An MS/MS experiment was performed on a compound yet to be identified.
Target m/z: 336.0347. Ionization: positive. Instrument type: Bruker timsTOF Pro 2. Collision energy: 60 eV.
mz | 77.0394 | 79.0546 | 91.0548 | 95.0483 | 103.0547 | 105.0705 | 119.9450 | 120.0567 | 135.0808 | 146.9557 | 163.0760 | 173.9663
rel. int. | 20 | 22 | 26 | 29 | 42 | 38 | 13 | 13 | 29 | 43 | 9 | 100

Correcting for [M+H]+, the parent compound comes out at 336.0347 - 1.0073 = 335.0274 Da.
Elemental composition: C14H14BrN3O2, +1.4 ppm, RDBE 9.
Formulas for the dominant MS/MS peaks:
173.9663 C4H5BrN3+, loss of C10H10O2
135.0808 C9H11O+, loss of C5H4BrN3O
120.0567 C6H6N3+, loss of C8H9BrO2
105.0705 C8H9+, loss of C6H6BrN3O2
103.0547 C8H7+, loss of C6H8BrN3O2
95.0483 C6H7O+, loss of C8H8BrN3O
91.0548 C7H7+, loss of C7H8BrN3O2; benzyl/tropylium
79.0546 C6H7+, loss of C8H8BrN3O2
77.0394 C6H5+, loss of C8H10BrN3O2; phenyl
Structural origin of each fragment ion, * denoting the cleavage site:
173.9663 *Nc1ncncc1Br
135.0808 *c1ccc2c(c1)OCCC2*
Compound: c12ccc(OC)cc1OCCC2Nc1ncncc1Br; Formula: C14H14BrN3O2
